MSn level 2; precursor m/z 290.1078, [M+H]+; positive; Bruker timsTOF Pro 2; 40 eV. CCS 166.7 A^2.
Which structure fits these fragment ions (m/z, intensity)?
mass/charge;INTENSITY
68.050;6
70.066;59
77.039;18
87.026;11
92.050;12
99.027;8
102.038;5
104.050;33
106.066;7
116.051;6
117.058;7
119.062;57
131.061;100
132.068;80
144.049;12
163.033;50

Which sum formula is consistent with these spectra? C13H15N5OS
Structure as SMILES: C=CCNC(=O)CSCc1nnnn1-c1ccccc1
Which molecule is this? 2-{[(1-phenyl-1H-1,2,3,4-tetrazol-5-yl)methyl]sulfanyl}-N-(prop-2-en-1-yl)acetamide
